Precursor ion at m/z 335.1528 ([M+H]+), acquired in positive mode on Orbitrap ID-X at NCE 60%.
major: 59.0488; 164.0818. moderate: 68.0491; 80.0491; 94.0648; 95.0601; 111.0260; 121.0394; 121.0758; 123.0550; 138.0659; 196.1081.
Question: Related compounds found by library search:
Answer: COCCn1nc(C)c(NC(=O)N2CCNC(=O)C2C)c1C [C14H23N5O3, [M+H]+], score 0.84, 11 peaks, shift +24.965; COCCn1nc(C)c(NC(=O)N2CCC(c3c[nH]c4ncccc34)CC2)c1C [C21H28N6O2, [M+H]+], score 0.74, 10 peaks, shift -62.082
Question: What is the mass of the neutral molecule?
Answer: 334.1463
Question: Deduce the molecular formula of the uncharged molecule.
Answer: C16H22N4O2S
Question: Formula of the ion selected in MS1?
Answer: C16H23N4O2S+
Question: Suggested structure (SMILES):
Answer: COCCn1nc(C)c(NC(=O)N2CCc3sccc3C2)c1C
